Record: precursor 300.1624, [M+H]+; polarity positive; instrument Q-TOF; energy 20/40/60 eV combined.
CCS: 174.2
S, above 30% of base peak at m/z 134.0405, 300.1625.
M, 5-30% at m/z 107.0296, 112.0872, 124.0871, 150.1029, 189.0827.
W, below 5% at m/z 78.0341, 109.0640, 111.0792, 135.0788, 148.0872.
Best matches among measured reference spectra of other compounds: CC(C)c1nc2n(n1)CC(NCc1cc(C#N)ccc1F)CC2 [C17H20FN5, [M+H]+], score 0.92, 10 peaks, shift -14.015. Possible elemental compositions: C16H18FN5 (+1.7 ppm), C12H26FNO4S (-5.1 ppm), C12H27Cl2N3O (+6.7 ppm), C10H23ClFN5O2 (+9.0 ppm); 24 CHNOPSFCl formulas within 10 ppm. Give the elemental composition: C16H18FN5. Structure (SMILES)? CCc1nc2n(n1)CC(NCc1ccc(C#N)cc1F)CC2.
